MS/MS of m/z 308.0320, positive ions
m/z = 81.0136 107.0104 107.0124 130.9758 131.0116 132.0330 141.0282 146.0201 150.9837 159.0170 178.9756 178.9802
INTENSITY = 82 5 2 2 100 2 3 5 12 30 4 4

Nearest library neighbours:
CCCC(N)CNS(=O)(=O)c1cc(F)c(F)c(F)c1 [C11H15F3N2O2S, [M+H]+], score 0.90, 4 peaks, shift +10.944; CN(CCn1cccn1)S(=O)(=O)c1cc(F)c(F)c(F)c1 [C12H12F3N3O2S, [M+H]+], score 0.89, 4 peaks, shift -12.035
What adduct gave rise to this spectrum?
[M+H]+
What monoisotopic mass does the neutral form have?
307.0238
Which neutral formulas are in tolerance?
C8H2F5N7O (+2.0 ppm), C10H8F3N3O3S (+2.9 ppm), C9H19Cl2NO2S2 (+4.2 ppm), C13H7F2N3O2S (+6.6 ppm); 67 CHNOPSFCl formulas within 10 ppm
Composition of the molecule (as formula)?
C10H8F3N3O3S
Equivalents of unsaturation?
7
Structure, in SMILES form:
CCc1nc(NS(=O)(=O)c2cc(F)c(F)c(F)c2)no1
Which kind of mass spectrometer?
Bruker timsTOF Pro 2
Collision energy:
60 eV
CCS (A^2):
161.4
